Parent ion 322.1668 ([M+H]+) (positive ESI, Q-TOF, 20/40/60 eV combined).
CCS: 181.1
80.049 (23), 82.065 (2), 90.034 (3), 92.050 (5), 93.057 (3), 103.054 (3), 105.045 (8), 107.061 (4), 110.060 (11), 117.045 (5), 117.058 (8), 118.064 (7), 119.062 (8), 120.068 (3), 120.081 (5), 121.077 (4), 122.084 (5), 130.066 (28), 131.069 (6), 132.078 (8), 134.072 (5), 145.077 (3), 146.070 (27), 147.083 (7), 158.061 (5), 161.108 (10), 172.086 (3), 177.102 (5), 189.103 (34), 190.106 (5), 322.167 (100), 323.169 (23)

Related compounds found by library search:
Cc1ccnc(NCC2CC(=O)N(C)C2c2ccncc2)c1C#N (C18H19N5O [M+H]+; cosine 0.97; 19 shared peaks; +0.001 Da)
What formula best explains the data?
C18H19N5O
Canonical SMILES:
c1cc(C2C(CNc3nc(C)ccc3C#N)CC(=O)N2C)ccn1
